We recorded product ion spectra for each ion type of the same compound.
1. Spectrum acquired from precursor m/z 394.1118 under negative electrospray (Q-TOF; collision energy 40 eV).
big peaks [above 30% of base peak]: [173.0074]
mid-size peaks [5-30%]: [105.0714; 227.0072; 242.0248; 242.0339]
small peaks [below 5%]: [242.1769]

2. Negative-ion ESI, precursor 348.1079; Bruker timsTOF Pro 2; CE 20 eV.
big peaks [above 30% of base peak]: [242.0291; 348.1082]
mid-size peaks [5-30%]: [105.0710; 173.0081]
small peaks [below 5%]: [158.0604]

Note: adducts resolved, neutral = 349.1136 from 394.1118 as [M+HCOO]-, 349.1152 from 348.1079 as [M-H]-.
formula	C18H20FNO3S
fragments	from the [M-H]- precursor, 242.0291 C10H9FNO3S-; 173.0081 C7H6FO2S-; 158.0604 C10H8NO-; 105.0710 C8H9-
smiles	c1cc(C(C)NC(=O)Cc2cccc(C)c2)cc(F)c1S(C)(=O)=O
